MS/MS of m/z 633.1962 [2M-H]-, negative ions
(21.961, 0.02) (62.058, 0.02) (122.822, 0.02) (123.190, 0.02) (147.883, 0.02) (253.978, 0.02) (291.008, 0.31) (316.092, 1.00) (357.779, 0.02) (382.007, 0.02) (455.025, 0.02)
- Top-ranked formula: C15H15N3O5
- Anyone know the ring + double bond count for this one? 10
- Instrument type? Bruker timsTOF Pro 2
- Which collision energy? 20 eV
- Collision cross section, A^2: 247.0
